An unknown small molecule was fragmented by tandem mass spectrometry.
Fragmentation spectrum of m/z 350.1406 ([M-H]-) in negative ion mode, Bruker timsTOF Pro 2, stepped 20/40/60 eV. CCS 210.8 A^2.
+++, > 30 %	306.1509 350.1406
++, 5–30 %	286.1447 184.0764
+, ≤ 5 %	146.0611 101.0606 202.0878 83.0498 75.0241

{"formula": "C18H22FNO5", "smiles": "O=C(O)c1ccc(C(=O)N2CCC(OCC3CCOC3)CC2)c(F)c1"}
